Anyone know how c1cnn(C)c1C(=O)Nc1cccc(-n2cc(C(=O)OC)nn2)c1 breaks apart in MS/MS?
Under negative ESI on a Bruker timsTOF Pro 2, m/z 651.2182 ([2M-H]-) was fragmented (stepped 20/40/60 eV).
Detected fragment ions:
strong (>30%): 325.105 [C15H13N6O3-]
medium (5-30%): 215.046
weak (<5%): 200.022 254.082 265.074 297.099
